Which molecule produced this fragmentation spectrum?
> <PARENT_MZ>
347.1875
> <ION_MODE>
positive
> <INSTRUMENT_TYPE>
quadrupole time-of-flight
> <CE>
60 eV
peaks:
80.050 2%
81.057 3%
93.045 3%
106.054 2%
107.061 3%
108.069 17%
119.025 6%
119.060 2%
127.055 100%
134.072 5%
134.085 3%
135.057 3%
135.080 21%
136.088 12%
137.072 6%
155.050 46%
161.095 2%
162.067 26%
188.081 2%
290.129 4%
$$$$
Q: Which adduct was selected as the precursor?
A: [M+H]+
Q: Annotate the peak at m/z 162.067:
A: C8H8N3O+
Q: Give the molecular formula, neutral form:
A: C21H22N4O
Q: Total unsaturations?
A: 13
Q: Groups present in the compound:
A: amide; tertiary amine; aniline nitrogen; benzene ring; pyridine; piperazine
Q: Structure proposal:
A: CN1CCN(c2ccc(NC(=O)c3cccc4ccccc34)cn2)CC1
